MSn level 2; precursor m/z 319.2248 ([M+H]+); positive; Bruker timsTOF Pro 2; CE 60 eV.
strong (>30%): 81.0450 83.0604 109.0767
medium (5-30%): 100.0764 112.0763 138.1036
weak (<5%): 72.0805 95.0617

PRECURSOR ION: C16H27N6O+
FORMULA: C16H26N6O
RDBE: 7
SMILES: CCn1cc(CNCC2OCCN(C)C2c2cncn2C)cn1
NAME: [(1-ethyl-1H-pyrazol-4-yl)methyl]({[(2S,3S)-4-methyl-3-(1-methyl-1H-imidazol-5-yl)morpholin-2-yl]methyl})amine
